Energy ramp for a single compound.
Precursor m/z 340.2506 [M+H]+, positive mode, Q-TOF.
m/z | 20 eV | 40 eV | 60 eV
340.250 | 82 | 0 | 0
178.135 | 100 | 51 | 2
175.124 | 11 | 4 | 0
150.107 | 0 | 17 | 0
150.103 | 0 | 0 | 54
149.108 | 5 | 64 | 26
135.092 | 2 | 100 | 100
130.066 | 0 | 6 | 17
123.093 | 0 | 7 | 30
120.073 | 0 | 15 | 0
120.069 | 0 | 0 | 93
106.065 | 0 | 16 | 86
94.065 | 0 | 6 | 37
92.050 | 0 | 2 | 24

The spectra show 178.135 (C10H16N3+) as the strongest signal at low energy, with 135.092 (C8H11N2+) taking its place at high energy.
FRAGMENTS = 178.135 C10H16N3+; 175.124 C11H15N2+; 150.103 C8H12N3+; 149.108 C9H13N2+; 135.092 C8H11N2+; 130.066 C9H8N+; 123.093 C7H11N2+; 120.069 C7H8N2+
FORMULA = C20H29N5
SMILES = CN(Cc1ccnc(N(C)C)c1)CC1CCN(C)C1c1cccnc1
